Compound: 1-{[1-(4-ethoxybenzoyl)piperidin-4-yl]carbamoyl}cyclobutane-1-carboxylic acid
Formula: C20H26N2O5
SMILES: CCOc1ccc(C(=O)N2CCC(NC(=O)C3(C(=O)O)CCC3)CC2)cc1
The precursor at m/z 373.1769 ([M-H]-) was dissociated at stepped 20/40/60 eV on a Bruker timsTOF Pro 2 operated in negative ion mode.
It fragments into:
329.1871:100[C19H25N2O3-] 164.0714:18[C9H10NO2-] 98.0607:16[C5H8NO-] 152.1081:14[C9H14NO-] 97.0653:7[C6H9O-] 373.1760:5[C20H25N2O5-] 124.0772:3[C7H10NO-]
